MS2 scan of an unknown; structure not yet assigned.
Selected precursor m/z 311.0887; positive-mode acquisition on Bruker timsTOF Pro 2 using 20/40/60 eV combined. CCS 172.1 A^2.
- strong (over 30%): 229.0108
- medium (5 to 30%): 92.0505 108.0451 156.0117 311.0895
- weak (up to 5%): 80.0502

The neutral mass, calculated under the [M+H]+ assumption, is 311.0887 - 1.0073 = 310.0814 Da.
Within 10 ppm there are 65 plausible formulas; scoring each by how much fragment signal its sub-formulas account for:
C12H12F2N6S +0.7 ppm, 100%
C14H18N2O2S2 +1.5 ppm, 100%
C8H16Cl2N8O -3.2 ppm, 100%
C9H10F4N6O2 +4.2 ppm, 100%
C9H19ClN6S2 +4.2 ppm, 100%
C14H18N2O2S2 or C12H12F2N6S? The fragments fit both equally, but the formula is C14H18N2O2S2 (+1.5 ppm, RDBE 7).
Which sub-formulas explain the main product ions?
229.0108 C8H9N2O2S2+, loss of C6H10
156.0117 C6H6NO2S+, loss of C8H13NS
Product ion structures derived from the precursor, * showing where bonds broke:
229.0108 *SCC1=Nc2ccccc2S(=O)(=O)N1
156.0117 *NS(=O)(=O)c1ccccc1*
Match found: C14H18N2O2S2 / O=S1(=O)NC(CSC2CCCCC2)=Nc2ccccc21
